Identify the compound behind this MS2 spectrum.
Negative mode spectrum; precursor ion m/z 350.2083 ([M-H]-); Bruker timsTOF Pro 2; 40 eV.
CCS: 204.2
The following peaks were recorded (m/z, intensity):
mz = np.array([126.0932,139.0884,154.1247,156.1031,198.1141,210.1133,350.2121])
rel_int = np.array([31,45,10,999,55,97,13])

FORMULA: C18H29N3O4
SMILES: CC(C)(C)c1noc(CCCC(=O)N2CCCC(CCC(=O)O)C2)n1
NAME: 3-{1-[4-(3-tert-butyl-1,2,4-oxadiazol-5-yl)butanoyl]piperidin-3-yl}propanoic acid
